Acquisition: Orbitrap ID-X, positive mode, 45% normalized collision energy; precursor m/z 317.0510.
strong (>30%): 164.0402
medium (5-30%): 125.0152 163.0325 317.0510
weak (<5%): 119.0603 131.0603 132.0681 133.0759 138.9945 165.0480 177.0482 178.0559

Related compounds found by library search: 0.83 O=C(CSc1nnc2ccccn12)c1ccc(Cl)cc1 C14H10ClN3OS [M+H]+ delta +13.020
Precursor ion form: [M+H]+
What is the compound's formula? C16H13ClN2OS
Note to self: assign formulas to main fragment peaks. 164.0402 C8H8N2S+; 163.0325 C8H7N2S+; 138.9945 C7H4ClO+; 133.0759 C8H9N2+; 125.0152 C7H6Cl+
What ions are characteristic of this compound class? 125.0152 = chlorobenzyl
Which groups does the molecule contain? ketone; thioether; benzene ring; imidazole; aryl chloride
Structure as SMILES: Cn1c(SCC(=O)c2ccc(Cl)cc2)nc2ccccc21
